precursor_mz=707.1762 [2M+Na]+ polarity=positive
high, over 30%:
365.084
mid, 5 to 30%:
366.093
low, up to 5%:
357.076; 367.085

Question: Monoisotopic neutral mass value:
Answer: 342.0928
Question: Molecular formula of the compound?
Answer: C17H12F2N4O2
Question: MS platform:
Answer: Bruker timsTOF Pro 2
Question: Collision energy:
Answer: stepped 20/40/60 eV
Question: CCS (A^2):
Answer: 241.7
